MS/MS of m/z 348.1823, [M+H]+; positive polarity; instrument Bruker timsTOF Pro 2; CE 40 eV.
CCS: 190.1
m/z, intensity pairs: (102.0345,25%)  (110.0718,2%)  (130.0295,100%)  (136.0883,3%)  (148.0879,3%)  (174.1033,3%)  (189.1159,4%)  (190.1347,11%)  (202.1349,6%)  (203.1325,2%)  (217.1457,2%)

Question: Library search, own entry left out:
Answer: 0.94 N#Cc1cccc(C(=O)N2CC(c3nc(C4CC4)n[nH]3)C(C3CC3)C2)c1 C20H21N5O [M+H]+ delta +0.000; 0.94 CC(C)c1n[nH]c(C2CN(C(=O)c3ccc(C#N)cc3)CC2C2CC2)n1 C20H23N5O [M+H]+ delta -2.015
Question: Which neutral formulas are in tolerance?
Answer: C20H21N5O (+1.2 ppm), C17H27F2NO2S (+5.7 ppm), C9H27ClFN9S (-9.3 ppm), C9H27Cl2N9O (+10.0 ppm); 40 CHNOPSFCl formulas within 10 ppm
Question: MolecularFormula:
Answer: C20H21N5O
Question: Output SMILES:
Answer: N#Cc1ccc(C(=O)N2CC(c3nc(C4CC4)n[nH]3)C(C3CC3)C2)cc1
Question: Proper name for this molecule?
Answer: 4-[(3R,4R)-3-cyclopropyl-4-(3-cyclopropyl-1H-1,2,4-triazol-5-yl)pyrrolidine-1-carbonyl]benzonitrile
